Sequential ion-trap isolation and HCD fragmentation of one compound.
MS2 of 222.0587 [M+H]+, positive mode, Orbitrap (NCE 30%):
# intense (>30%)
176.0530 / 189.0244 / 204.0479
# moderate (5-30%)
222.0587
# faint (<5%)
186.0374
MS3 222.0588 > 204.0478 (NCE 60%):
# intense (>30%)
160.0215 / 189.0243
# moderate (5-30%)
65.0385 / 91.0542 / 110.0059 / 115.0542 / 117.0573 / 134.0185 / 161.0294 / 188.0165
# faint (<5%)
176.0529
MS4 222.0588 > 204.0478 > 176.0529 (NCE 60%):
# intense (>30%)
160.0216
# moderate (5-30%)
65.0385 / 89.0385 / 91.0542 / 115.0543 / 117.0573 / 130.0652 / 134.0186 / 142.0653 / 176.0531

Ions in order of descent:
C11H12NO2S+ -(H2O)-> C11H10NOS+ -(CO)-> C10H10NS+
formula	C11H11NO2S
smiles	Cc1ccc(C)n1-c1ccsc1C(=O)O
